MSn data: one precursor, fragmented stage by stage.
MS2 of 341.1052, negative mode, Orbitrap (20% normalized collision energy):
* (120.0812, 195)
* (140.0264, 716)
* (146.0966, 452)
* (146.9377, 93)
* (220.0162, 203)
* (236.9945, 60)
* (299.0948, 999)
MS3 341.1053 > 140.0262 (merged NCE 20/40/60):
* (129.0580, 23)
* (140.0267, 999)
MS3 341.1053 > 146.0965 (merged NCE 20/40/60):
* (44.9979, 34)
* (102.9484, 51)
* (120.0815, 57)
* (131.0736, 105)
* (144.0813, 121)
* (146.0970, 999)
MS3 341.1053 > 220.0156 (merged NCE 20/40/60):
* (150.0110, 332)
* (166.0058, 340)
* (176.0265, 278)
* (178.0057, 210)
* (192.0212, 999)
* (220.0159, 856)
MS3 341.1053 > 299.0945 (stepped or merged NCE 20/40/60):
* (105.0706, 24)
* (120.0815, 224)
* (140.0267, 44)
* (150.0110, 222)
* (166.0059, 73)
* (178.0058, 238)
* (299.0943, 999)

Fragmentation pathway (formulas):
C19H18ClN2O2- -(C12H11NO2)-> C7H7ClN-
C19H18ClN2O2- -(C9H6ClNO2)-> C10H12N-
C19H18ClN2O2- -(C8H11N)-> C11H7ClNO2-
C19H18ClN2O2- -(C2H2O)-> C17H16ClN2O-
{"adduct": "[M-H]-", "formula": "C19H19ClN2O2", "smiles": "CCc1ccc(NC2CC(=O)N(c3ccc(Cl)cc3C)C2=O)cc1"}
